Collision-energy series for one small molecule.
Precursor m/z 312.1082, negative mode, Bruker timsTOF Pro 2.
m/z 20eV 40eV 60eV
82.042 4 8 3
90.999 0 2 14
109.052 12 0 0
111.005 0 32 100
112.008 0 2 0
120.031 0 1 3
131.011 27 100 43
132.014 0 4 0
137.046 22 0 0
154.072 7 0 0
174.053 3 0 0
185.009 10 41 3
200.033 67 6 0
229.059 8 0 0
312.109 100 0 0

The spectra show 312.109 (C13H13F3N5O-) as the strongest signal at low energy, with 111.005 (C6HF2-) taking its place at high energy.
adduct: [M-H]-
fragments: 200.033 C9H5F3NO-; 185.009 C8H2F3NO-; 137.046 C5H5N4O-; 131.011 C6H2F3-; 111.005 C6HF2-; 109.052 C4H5N4-; 90.999 C6F-
formula: C13H14F3N5O
smiles: CC(NC(=O)NCc1ncnn1C)c1cc(F)c(F)c(F)c1
